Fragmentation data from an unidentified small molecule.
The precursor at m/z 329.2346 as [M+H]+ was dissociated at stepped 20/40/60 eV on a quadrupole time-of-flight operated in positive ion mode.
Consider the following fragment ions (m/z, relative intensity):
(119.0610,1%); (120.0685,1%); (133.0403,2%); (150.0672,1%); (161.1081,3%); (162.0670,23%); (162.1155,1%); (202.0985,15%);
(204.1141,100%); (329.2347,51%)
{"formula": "C19H28N4O", "smiles": "O=C(NCc1ccc(N2CCCC2)nc1)N(C1CCCC1)C1CC1"}
